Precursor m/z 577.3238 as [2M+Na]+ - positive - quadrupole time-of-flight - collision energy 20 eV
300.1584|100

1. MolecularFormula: C16H23NO3
